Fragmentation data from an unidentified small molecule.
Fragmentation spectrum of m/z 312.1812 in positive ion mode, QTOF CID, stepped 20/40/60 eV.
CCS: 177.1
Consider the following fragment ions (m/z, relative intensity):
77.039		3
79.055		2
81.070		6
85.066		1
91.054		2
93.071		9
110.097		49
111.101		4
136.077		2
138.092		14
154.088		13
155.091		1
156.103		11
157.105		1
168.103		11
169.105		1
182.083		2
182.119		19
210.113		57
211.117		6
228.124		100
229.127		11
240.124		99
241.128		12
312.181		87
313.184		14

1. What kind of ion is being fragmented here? [M+H]+
2. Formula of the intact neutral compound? C16H25NO5
3. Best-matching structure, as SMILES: O=C(CCOC1CCOCC1)N1CC2CCCC2(C(=O)O)C1
